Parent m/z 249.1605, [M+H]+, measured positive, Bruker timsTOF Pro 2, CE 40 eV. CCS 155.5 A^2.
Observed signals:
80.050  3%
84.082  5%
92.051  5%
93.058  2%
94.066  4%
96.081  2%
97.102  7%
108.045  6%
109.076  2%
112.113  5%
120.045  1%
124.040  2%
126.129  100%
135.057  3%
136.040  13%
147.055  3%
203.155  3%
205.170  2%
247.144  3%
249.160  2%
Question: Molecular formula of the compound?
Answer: C14H20N2O2
Question: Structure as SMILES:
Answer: CC1CC(C)(C)CN1Cc1ncccc1C(=O)O
Question: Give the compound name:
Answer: 2-[(2,4,4-trimethylpyrrolidin-1-yl)methyl]pyridine-3-carboxylic acid
